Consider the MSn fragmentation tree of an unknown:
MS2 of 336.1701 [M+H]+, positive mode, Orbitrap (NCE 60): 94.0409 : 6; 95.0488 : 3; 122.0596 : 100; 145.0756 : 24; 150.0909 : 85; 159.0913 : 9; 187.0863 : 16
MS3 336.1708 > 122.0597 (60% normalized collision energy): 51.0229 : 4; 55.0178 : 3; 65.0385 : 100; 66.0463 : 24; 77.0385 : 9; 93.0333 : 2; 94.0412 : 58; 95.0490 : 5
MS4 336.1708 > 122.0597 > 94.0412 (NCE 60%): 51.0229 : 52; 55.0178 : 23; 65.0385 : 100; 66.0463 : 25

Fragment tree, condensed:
C20H22N3O2+ -(C13H14N2O)-> C7H8NO+ -(CH2N)-> C6H6O+
Q: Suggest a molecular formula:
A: C20H21N3O2
Q: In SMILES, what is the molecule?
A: O(CC)c1ccc(N2CC(c3nc4ccc(C)cc4[nH]3)CC2=O)cc1
